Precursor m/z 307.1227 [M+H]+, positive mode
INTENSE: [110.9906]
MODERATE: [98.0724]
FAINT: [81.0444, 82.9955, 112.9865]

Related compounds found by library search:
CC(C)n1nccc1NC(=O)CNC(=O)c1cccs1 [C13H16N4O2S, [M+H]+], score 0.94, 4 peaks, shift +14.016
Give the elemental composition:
C14H18N4O2S
What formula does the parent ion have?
C14H19N4O2S+
For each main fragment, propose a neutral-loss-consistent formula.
110.9906 C5H3OS+; 98.0724 C4H8N3+; 82.9955 C4H3S+; 81.0444 C4H5N2+
Calc. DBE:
8
Proposed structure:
CC(C)C(NC(=O)c1cccs1)C(=O)Nc1ccn(C)n1
Which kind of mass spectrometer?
Bruker timsTOF Pro 2
Energy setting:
60 eV
CCS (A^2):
173.8
